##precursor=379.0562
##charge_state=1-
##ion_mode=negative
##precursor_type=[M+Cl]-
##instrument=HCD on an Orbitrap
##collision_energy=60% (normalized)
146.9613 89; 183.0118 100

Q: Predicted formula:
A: C14H20N2O4S2
Q: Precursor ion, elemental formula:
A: C14H20ClN2O4S2-
Q: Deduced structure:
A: c1ccsc1CNC(=O)N1CCOC2(CCS(=O)(=O)CC2)C1
